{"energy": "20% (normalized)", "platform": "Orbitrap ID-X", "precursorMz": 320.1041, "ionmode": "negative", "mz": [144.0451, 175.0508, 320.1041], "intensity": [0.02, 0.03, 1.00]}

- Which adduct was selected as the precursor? [M-H]-
- Formulas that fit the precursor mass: C18H15N3O3 (+0.1 ppm), C15H19ClF3NO (+2.0 ppm), C9H21ClFN3O6 (+3.4 ppm), C15H16FN3O4 (-3.4 ppm); 25 CHNOPSFCl formulas within 5 ppm
- Formula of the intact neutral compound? C18H15N3O3
- Label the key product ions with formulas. 175.0508 C9H7N2O2-
- Assigned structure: CNC(=O)c1cccc(NC(=O)c2cc3ccccc3[nH]c2=O)c1
